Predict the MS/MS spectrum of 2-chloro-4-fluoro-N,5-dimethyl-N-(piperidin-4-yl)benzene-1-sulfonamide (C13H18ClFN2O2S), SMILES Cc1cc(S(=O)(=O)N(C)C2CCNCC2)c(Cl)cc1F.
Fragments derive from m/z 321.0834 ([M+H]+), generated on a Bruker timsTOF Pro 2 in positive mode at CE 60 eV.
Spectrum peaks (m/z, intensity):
67.0545,39
82.0656,78
84.0816,999
143.0054,97
